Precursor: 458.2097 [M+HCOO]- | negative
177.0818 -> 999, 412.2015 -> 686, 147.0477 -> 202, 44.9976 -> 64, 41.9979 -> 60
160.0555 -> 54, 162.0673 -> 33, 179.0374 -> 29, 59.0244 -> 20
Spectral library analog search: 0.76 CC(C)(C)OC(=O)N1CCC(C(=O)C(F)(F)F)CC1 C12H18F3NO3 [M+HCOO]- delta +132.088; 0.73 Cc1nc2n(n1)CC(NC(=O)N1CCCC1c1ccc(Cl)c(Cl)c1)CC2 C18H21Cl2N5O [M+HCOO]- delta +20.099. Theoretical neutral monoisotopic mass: 413.2115. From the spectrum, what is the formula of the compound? C23H28FN3O3. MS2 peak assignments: 41.9979 CNO-. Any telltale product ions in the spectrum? 41.9979 = cyanate. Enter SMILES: COc1ccc(C(NC(=O)NCCc2c[nH]c3ccc(F)cc23)C(C)C)cc1OC. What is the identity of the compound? 1-[1-(3,4-dimethoxyphenyl)-2-methylpropyl]-3-[2-(5-fluoro-1H-indol-3-yl)ethyl]urea. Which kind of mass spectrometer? Orbitrap ID-X. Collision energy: merged NCE 15/20/60.
